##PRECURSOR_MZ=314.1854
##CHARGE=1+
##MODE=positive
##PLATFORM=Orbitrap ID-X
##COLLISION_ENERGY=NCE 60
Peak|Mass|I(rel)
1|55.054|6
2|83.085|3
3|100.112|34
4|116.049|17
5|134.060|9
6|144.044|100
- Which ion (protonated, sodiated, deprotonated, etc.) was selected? [M+H]+
- Which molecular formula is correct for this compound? C18H23N3O2
- Structure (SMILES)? CC(NC(=O)c1cc2ccccn2c1)C(=O)N1CCCCC1C
